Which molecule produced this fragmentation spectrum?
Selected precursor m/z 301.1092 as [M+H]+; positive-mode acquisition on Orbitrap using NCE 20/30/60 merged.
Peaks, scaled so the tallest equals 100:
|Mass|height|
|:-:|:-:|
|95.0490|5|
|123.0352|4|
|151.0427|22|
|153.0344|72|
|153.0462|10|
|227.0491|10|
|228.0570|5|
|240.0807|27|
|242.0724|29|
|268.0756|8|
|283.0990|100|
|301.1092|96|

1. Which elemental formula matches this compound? C15H13FN4O2
2. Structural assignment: O=C(Nc1cccn2c(C)nnc12)c1ccc(OC)c(F)c1
3. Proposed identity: 3-FLUORO-4-METHOXY-N-{3-METHYL-[1,2,4]TRIAZOLO[4,3-A]PYRIDIN-8-YL}BENZAMIDE
